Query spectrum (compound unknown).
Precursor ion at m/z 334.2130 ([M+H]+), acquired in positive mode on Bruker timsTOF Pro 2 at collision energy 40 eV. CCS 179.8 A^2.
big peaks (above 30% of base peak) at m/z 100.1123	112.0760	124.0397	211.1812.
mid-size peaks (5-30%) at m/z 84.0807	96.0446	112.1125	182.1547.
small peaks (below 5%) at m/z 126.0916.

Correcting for [M+H]+, the parent compound comes out at 334.2130 - 1.0073 = 333.2057 Da.
Within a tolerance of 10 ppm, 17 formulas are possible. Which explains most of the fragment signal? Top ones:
C18H27N3O3 +1.4 ppm, 100%
C13H28ClN7O +4.0 ppm, 100%
C12H28N7O2P +4.5 ppm, 100%
Coverage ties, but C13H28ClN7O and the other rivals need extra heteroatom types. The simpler C18H27N3O3 is right (+1.4 ppm; RDBE 7).
Main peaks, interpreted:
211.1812 C12H23N2O+, loss of C6H5NO2
124.0397 C6H6NO2+, loss of C12H22N2O
112.0760 C6H10NO+, loss of C12H18N2O2
100.1123 C6H14N+, loss of C12H14N2O3
84.0807 C5H10N+, loss of C13H18N2O3; tetrahydropyridinium (piperidine type)
Substructure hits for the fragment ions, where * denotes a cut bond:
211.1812 *N1CCCC(C(=O)N2CCC(C)CC2)C1
124.0397 *C(=O)Cc1cc(C)on1
100.1123 *N1CCC(C)CC1
Answer: C18H27N3O3, C1CN(C(=O)C2CCCN(C(=O)Cc3cc(C)on3)C2)CCC1C
